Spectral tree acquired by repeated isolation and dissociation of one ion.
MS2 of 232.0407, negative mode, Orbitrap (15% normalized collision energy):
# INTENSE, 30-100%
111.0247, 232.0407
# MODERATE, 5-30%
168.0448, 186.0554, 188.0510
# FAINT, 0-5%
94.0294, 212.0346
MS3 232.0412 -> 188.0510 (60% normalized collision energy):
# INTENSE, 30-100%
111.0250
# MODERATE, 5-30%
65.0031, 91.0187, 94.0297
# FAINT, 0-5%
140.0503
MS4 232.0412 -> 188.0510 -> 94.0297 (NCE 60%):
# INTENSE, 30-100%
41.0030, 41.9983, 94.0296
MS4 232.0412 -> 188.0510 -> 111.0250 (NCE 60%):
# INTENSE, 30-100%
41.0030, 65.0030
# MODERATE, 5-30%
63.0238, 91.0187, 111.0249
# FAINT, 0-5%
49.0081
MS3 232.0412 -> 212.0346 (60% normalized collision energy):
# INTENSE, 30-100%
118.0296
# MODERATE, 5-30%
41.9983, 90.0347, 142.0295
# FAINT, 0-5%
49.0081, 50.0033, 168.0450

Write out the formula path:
C12H7FNO3- -(CO2)-> C11H7FNO- -(C6H3F)-> C5H4NO-
C12H7FNO3- -(CO2)-> C11H7FNO- -(C5H3N)-> C6H4FO-
C12H7FNO3- -(FH)-> C12H6NO3-
Which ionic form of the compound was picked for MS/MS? [M-H]-
Assigned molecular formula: C12H8FNO3
Candidate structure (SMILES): c1c(C(=O)O)ccnc1Oc1ccccc1F
